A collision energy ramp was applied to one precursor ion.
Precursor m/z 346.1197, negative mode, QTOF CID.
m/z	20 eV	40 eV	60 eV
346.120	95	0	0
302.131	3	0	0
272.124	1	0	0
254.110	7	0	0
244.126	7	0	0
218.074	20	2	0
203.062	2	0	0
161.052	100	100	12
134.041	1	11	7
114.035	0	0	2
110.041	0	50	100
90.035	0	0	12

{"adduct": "[M-H]-", "formula": "C17H18FN3O4", "smiles": "O=C(O)CN(C(=O)c1ccn(-c2cccc(F)c2)n1)C1CCOCC1"}
